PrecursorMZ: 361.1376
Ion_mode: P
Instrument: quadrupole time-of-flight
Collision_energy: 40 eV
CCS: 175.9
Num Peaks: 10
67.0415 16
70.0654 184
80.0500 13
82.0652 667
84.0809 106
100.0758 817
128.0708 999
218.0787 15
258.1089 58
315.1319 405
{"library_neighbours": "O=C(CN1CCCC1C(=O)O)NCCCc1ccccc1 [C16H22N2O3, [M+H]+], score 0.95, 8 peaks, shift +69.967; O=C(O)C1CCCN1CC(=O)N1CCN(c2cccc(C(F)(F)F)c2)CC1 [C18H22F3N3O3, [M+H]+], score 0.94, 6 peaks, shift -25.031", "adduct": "[M+H]+", "candidate_formulas": "C16H19F3N2O4 (+1.8 ppm), C18H20N2O6 (-5.0 ppm), C17H26FO3PS (-5.9 ppm), C19H16N6O2 (-8.7 ppm), C14H27F2O4PS (-9.0 ppm); 97 CHNOPSFCl formulas within 10 ppm", "formula": "C16H19F3N2O4", "fragments": "315.1319 C15H18F3N2O2+, 128.0708 C6H10NO2+, 100.0758 C5H10NO+, 82.0652 C5H8N+, 70.0654 C4H8N+", "smiles": "O=C(CN1CCCC1C(=O)O)NCCOc1ccc(C(F)(F)F)cc1", "name": "(2R)-1-[({2-[4-(trifluoromethyl)phenoxy]ethyl}carbamoyl)methyl]pyrrolidine-2-carboxylic acid"}
